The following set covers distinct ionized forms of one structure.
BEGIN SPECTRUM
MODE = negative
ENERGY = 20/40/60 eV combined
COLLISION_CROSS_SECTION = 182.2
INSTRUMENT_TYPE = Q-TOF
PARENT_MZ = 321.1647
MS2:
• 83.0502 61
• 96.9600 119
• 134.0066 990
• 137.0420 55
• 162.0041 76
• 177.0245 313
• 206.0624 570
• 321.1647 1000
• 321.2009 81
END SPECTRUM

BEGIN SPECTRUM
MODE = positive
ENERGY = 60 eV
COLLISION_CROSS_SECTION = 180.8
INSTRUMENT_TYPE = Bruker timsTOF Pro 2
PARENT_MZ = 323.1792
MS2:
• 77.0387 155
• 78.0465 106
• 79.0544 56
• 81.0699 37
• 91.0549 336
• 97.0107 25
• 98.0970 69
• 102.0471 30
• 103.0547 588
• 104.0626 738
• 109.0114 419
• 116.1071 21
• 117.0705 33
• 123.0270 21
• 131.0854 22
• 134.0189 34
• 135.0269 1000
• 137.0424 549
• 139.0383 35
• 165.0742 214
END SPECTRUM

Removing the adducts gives 322.1720 from 321.1647 as [M-H]-; 322.1719 from 323.1792 as [M+H]+.
{"formula": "C17H26N2O2S", "fragments": "from the [M-H]- precursor, 177.0245 C9H7NOS-, 137.0420 C8H9S-, 83.0502 C5H7O-", "smiles": "CCSc1ccc(C(C)NC(=O)N2CCCC(CO)C2)cc1"}
